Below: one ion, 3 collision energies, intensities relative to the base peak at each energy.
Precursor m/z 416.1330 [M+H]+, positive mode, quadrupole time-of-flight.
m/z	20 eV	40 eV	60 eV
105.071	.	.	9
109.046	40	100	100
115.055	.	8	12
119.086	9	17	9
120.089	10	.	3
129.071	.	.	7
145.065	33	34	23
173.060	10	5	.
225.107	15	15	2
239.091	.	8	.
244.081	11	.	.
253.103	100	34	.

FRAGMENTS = 244.081 C11H15FNO2S+, 109.046 C7H6F+
FORMULA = C22H22FNO4S
SMILES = Cc1ccc2c(CC(=O)N(Cc3ccc(F)cc3)C3CCS(=O)(=O)C3)coc2c1
NAME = N-(1,1-dioxo-1lambda6-thiolan-3-yl)-N-[(4-fluorophenyl)methyl]-2-(6-methyl-1-benzofuran-3-yl)acetamide
